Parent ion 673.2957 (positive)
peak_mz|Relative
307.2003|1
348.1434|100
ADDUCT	[2M+Na]+
NEUTRAL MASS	325.1539
FORMULA	C17H19N5O2
FRAGMENTS	348.1434 C17H19N5NaO2+
INSTRUMENT	Bruker timsTOF Pro 2
COLLISION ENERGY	40 eV
CCS	263.7
